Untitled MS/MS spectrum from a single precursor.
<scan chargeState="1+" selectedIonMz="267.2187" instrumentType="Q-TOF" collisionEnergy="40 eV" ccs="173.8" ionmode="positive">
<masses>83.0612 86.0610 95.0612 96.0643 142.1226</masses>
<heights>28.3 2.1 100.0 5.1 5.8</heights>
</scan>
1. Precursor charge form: [M+H]+
2. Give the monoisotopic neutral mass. 266.2107
3. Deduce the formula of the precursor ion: C14H27N4O+
4. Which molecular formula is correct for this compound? C14H26N4O
5. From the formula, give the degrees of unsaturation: 4
6. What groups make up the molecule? secondary amine; tertiary amine; morpholine; imidazole
7. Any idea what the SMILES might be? CC(C)CN1CCOC(CNCc2cncn2C)C1
